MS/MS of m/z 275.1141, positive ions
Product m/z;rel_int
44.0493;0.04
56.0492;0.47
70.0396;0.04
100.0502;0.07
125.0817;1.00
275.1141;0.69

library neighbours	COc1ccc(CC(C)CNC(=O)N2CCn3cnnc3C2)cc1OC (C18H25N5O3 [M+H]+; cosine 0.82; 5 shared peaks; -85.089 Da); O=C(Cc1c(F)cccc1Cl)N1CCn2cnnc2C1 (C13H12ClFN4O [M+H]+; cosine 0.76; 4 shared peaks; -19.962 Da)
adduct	[M+H]+
neutral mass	274.1066
candidate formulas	C13H14N4O3 (+0.9 ppm), C9H19FO8 (+1.6 ppm), C6H20ClN6O2P (-2.1 ppm), C13H22O2S2 (+2.6 ppm), C8H15ClN8O (+4.0 ppm); 12 CHNOPSFCl formulas within 5 ppm
formula	C13H14N4O3
fragments	125.0817 C5H9N4+, 70.0396 C2H4N3+, 56.0492 C3H6N+
smiles	N1(C(=O)c2cc(OC)ccc2O)CCn2cnnc2C1
instrument	Orbitrap ID-X
collision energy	NCE 15/20/60 merged
